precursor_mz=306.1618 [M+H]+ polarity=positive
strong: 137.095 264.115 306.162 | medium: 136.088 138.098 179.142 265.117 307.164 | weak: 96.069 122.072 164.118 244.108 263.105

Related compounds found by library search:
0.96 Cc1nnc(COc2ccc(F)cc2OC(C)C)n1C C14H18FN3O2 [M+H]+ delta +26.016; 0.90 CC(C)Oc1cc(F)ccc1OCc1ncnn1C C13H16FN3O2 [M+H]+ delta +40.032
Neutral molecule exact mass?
305.1540
What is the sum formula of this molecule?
C16H20FN3O2
Top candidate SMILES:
CC(C)Oc1cc(F)ccc1OCc1nnc(C2CC2)n1C
Substance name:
3-cyclopropyl-5-{[4-fluoro-2-(propan-2-yloxy)phenoxy]methyl}-4-methyl-4H-1,2,4-triazole
MS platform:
Bruker timsTOF Pro 2
Which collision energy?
20 eV
CCS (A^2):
172.2
